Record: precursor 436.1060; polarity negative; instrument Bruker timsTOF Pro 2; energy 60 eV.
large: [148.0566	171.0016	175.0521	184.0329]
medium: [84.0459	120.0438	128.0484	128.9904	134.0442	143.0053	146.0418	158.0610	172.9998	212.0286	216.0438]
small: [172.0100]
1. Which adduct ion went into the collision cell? [M+HCOO]-
2. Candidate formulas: C13H22N5O5PS (-0.3 ppm), C11H19F6NO7 (+3.1 ppm), C19H19ClFN3O3 (-5.4 ppm), C11H17F4N5O6 (-9.5 ppm), C15H12F3N9O (-10.0 ppm); 142 CHNOPSFCl formulas within 10 ppm
3. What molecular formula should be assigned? C19H19ClFN3O3
4. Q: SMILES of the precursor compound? NC(=O)c1ccc(CNC(=O)N2CCOC(c3ccc(F)c(Cl)c3)C2)cc1
